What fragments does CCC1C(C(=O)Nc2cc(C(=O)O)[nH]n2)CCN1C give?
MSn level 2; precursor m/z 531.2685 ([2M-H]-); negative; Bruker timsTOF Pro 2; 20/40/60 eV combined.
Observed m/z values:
{265.132, 1000} [C12H17N4O3-]  {221.140, 250} [C11H17N4O-]  {155.119, 180} [C8H15N2O-]  {180.114, 125} [C9H14N3O-]  {65.017, 48}
CCS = 242.9
